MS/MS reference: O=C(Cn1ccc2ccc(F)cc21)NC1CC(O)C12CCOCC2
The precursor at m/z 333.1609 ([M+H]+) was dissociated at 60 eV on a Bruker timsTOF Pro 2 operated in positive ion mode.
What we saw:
strong (>30%): 148.0561 [C9H7FN+]
medium (5-30%): 128.0495 [C9H6N+] 101.0388 [C8H5+] 77.0388 [C6H5+] 146.0405 [C9H5FN+] 136.0560 [C8H7FN+] 175.0670 [C10H8FN2+] 121.0448
CCS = 172.6
